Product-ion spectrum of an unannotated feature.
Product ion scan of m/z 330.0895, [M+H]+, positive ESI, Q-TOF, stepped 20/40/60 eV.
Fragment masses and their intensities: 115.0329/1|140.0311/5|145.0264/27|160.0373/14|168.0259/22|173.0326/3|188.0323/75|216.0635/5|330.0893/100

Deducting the [M+H]+ adduct from the precursor gives 330.0895 - 1.0073 = 329.0822 Da.
Formula: C14H14F3N3OS, +3.8 ppm, RDBE 8 (one of 74 candidates at 10 ppm).
Which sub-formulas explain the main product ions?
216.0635 C10H9F3NO+, loss of C4H6N2S
188.0323 C8H5F3NO+, loss of C6H10N2S
168.0259 C8H4F2NO+, loss of C6H11FN2S
160.0373 C7H5F3N+, loss of C7H10N2OS
145.0264 C7H4F3+, loss of C7H11N3OS
140.0311 C7H4F2N+, loss of C7H11FN2OS
Portions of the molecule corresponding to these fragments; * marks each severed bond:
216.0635 *C(=O)N(CC)c1ccc(C(F)(F)F)cc1
188.0323 *C(=O)N(*)c1ccc(C(F)(F)F)cc1
160.0373 *N(*)c1ccc(C(F)(F)F)cc1
145.0264 *c1ccc(C(F)(F)F)cc1
Pretty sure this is CCc1nnsc1C(=O)N(CC)c1ccc(C(F)(F)F)cc1 - formula checks out as C14H14F3N3OS.
